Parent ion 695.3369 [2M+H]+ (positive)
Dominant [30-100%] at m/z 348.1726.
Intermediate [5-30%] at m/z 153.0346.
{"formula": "C18H22FN3O3", "fragments": "153.0346 C8H6FO2+", "smiles": "COCC1CN(C(=O)c2c(F)cccc2OC)CC1c1cnn(C)c1", "instrument": "Bruker timsTOF Pro 2", "collision_energy": "40 eV", "ccs": "269.3"}
